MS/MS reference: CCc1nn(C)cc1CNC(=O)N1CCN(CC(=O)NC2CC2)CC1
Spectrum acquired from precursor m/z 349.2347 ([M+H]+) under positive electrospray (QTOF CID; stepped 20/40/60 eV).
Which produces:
peaks <- data.frame(productMz = c(184.145, 125.072, 124.090, 123.092, 111.092, 99.091, 96.068, 84.082),
  ab = c(28, 8, 4, 100, 14, 16, 3, 5),
  label = c("C9H18N3O+", "C6H9N2O+", NA, "C7H11N2+", "C6H11N2+", "C5H11N2+", "C5H8N2+", "C5H10N+"))
CCS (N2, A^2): 190.9
